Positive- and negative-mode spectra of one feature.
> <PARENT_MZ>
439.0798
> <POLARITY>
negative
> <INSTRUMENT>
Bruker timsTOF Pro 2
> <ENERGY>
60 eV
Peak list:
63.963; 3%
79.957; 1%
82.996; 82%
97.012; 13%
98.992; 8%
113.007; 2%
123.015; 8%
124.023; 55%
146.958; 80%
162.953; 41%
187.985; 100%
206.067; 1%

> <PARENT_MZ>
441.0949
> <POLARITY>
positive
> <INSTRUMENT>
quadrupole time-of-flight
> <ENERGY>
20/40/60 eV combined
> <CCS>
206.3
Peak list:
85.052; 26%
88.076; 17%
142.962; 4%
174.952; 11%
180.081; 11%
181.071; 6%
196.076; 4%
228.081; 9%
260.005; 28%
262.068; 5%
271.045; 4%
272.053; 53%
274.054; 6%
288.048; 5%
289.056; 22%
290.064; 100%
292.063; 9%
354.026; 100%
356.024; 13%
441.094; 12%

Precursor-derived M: 440.0871 from 439.0798 as [M-H]-, 440.0876 from 441.0949 as [M+H]+.
1. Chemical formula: C22H20N2O4S2
2. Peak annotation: from the [M-H]- precursor, 187.985 C6H6NO2S2-, 146.958 C4H3O2S2-, 82.996 C4H3S-
3. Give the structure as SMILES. c1ccc2c(c1)Cc1cc(NC(=O)c3sccc3S(=O)(=O)N3CCOCC3)ccc1-2
4. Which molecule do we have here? N-(9H-fluoren-2-yl)-3-(morpholine-4-sulfonyl)thiophene-2-carboxamide
